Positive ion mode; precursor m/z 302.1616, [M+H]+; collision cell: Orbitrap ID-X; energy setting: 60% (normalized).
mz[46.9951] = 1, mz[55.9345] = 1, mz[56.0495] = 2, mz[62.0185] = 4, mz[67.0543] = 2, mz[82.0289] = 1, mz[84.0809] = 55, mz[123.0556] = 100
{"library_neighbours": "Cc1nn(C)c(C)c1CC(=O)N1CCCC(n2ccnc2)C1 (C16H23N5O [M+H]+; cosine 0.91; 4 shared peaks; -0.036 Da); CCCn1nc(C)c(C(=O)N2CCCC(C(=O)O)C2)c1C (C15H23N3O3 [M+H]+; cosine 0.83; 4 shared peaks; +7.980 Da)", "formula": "C15H19N5O2", "fragments": "123.0556 C6H7N2O+; 84.0809 C5H10N+", "diagnostic_ions": "84.0809 = tetrahydropyridinium (piperidine type)", "smiles": "Cc1n[nH]c(C)c1C(=O)N1CCCC(Oc2cnccn2)C1"}
